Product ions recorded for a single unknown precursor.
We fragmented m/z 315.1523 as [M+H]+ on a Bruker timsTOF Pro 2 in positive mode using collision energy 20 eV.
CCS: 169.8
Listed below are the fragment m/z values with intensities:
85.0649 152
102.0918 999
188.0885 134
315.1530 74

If [M+H]+ is correct, the neutral compound is 315.1523 - 1.0073 = 314.1450 Da.
Formula: C15H20F2N2O3, +2.6 ppm, RDBE 6 (one of 39 candidates at 10 ppm).
Subformula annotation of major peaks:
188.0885 C9H12F2NO+, loss of C6H9NO2
102.0918 C5H12NO+, loss of C10H9F2NO2
85.0649 C5H9O+, loss of C10H12F2N2O2
Give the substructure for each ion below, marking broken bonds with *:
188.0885 *NC(C)COc1ccc(F)cc1F
102.0918 *NCC1CCCO1
85.0649 *CC1CCCO1
The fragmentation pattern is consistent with CC(COc1ccc(F)cc1F)NC(=O)NCC1CCCO1, formula C15H20F2N2O3.
